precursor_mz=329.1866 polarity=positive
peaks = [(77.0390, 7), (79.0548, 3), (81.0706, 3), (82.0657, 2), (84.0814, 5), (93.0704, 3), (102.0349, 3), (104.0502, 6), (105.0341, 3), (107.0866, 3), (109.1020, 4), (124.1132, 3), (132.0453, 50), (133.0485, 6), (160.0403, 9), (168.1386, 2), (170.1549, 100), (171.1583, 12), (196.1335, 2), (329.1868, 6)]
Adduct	[M+H]+
Formula	C19H24N2O3
Fragments	170.1549 C10H20NO+; 160.0403 C9H6NO2+; 132.0453 C8H6NO+
Diagnostic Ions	84.0814 = tetrahydropyridinium (piperidine type), 77.0390 = phenyl
Groups	amide, benzene ring, piperidine
Smiles	O=C(Cc1noc2ccccc12)N1CCC(C2CCOCC2)CC1
Name	2-(1,2-benzoxazol-3-yl)-1-[4-(oxan-4-yl)piperidin-1-yl]ethan-1-one
Instrument	Bruker timsTOF Pro 2
Collision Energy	40 eV
Ccs	185.4
